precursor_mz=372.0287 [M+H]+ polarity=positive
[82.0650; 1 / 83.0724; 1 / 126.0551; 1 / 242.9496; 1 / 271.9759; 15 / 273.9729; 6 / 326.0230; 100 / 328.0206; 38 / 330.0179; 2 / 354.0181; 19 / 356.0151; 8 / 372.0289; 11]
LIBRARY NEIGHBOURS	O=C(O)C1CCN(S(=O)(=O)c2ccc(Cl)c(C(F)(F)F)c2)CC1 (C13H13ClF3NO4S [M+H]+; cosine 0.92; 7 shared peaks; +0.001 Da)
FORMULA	C13H13ClF3NO4S
FRAGMENTS	354.0181 C13H12ClF3NO3S+; 326.0230 C12H12ClF3NO2S+; 271.9759 C8H6ClF3NO2S+
NEUTRAL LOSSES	H2O (water) to 354.0181, CH2O2 (formic acid (or H2O + CO)) to 326.0230
GROUPS	carboxylic acid; sulfonamide; benzene ring; piperidine; trifluoromethyl; aryl chloride
SMILES	O=C(O)C1CCN(S(=O)(=O)c2cc(C(F)(F)F)ccc2Cl)CC1
NAME	1-[2-chloro-5-(trifluoromethyl)benzenesulfonyl]piperidine-4-carboxylic acid
INSTRUMENT	Bruker timsTOF Pro 2
COLLISION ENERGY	20 eV
CCS	170.9
